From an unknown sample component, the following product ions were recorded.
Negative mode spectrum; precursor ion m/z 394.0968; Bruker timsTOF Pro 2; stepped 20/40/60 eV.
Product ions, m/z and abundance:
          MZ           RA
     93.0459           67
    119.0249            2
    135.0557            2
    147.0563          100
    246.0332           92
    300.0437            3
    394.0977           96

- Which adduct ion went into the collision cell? [M-H]-
- What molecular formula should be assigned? C21H18ClN3O3
- Which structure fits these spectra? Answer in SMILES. O=C(CCNC(=O)c1ccc(Oc2cccc(Cl)c2)cc1)Nc1ccccn1
